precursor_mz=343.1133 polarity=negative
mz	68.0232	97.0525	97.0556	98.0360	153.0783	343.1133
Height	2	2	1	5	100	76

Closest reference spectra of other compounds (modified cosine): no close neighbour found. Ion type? [M-H]-. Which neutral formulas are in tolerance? C12H26Cl2N4OS (+0.4 ppm), C13H15F3N6O2 (-0.8 ppm), C15H16N6O4 (-7.9 ppm); 79 CHNOPSFCl formulas within 10 ppm. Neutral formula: C13H15F3N6O2. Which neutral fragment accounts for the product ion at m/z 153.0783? C7H5F3N2O. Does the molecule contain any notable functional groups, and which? amide, pyrazole, trifluoromethyl. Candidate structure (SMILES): N(C(=O)Cn1nc(C(F)(F)F)cc1C)C1CCOC1c1ncn[nH]1. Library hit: 2-[5-methyl-3-(trifluoromethyl)-1H-pyrazol-1-yl]-N-[(2R,3S)-2-(1H-1,2,4-triazol-5-yl)oxolan-3-yl]acetamide. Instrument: Bruker timsTOF Pro 2. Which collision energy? stepped 20/40/60 eV. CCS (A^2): 190.2.
